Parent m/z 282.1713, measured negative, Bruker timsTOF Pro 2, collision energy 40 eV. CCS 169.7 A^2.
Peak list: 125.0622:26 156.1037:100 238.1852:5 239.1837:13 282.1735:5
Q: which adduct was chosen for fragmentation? [M-H]-. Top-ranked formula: C15H25NO4. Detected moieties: carboxylic acid, amide. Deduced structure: O=C(O)CC1CCCN(C(=O)CC2CCOCC2)CC1.
